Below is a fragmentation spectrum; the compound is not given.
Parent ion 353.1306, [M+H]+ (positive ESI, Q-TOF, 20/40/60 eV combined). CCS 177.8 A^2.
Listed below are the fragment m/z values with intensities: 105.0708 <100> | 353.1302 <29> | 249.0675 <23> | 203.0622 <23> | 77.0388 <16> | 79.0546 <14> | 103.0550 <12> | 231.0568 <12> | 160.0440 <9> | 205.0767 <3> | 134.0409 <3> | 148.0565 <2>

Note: [M+H]+ assumed; M = 353.1306 - 1.0073 = 352.1233 Da.
91 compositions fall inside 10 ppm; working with C20H17FN2O3 (+2.8 ppm; RDBE 13).
Main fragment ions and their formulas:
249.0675 C12H10FN2O3+, loss of C8H8
231.0568 C12H8FN2O2+, loss of C8H10O
205.0767 C11H10FN2O+, loss of C9H8O2
203.0622 C11H8FN2O+, loss of C9H10O2
160.0440 C9H5FN2+, loss of C11H13O3
79.0546 C6H7+, loss of C14H11FN2O3
77.0388 C6H5+, loss of C14H13FN2O3; phenyl
Match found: C20H17FN2O3 / Cc1cc(=O)c(C(=O)OCCc2ccccc2)nn1-c1ccccc1F
